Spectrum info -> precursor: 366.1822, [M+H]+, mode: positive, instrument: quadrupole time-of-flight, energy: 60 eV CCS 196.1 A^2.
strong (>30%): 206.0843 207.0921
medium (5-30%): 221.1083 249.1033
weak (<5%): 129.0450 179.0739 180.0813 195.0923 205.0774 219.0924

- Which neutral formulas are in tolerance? C15H28ClF4NO2 (+1.2 ppm), C21H23N3O3 (+2.7 ppm), C14H28FN5OS2 (+8.2 ppm); 53 CHNOPSFCl formulas within 10 ppm
- Suggest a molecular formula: C21H23N3O3
- Which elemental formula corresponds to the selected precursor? C21H24N3O3+
- Fragmentation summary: 221.1083 C15H13N2+; 207.0921 C14H11N2+; 206.0843 C14H10N2+
- The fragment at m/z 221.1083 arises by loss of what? C6H11NO3
- Deduced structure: O=C(CCc1nc2ccccc2n1-c1ccccc1)NCC1COCCO1
